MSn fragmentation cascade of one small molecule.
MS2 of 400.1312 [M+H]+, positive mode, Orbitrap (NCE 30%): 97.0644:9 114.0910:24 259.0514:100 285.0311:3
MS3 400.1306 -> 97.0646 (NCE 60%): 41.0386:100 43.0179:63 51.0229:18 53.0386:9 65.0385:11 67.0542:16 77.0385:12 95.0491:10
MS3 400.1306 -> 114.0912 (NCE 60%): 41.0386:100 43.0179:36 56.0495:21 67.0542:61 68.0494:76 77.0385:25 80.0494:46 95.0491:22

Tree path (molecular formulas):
C18H21F3N3O2S+ -(C12H12F3N3OS)-> C6H9O+
C18H21F3N3O2S+ -(C12H9F3N2OS)-> C6H12NO+
FORMULA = C18H20F3N3O2S
SMILES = NC(C(=O)Nc1ncc(Cc2ccc(C(F)(F)F)cc2)s1)C1CCOCC1
